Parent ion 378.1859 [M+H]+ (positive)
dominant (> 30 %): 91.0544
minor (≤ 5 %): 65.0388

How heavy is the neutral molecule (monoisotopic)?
377.1773
Candidate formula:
C19H27N3O3S
What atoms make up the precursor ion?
C19H28N3O3S+
What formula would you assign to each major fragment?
91.0544 C7H7+
Hallmark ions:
91.0544 = benzyl/tropylium
Substructure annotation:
alcohol; sulfonamide; benzene ring; imidazole
Structure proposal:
CCC(C)n1cnc(S(=O)(=O)N(Cc2ccccc2)C(CO)C2CC2)c1
Which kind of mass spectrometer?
Bruker timsTOF Pro 2
Collision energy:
60 eV
Collision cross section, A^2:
184.0
